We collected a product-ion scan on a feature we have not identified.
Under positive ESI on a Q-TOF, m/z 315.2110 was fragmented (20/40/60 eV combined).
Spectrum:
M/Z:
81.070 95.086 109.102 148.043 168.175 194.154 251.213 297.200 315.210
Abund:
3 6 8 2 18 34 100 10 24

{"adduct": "[M+H]+", "fragments": "297.200 C16H29N2OS+; 251.213 C15H27N2O+; 194.154 C12H20NO+; 168.175 C11H22N+; 109.102 C8H13+", "formula": "C16H30N2O2S", "smiles": "CC(CS(C)=O)NC(=O)N1CCCC2(CCCCC2)CC1"}
